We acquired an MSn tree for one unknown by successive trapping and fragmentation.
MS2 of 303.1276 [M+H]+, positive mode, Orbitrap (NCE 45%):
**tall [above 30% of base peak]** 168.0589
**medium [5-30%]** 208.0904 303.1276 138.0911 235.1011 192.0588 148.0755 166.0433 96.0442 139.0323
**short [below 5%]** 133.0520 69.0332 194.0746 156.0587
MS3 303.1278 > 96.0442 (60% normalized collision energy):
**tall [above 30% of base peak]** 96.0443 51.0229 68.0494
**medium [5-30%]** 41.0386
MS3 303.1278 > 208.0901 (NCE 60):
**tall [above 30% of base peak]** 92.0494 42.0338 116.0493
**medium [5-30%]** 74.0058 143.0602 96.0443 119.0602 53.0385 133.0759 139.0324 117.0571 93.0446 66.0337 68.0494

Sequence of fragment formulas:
C15H19N4OS+ -(C10H13N3S)-> C5H6NO+
C15H19N4OS+ -(C5H5NO)-> C10H14N3S+
Determine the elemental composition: C15H18N4OS. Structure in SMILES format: CSc1nc(C)cc(N2CC(COc3cccnc3)C2)n1.
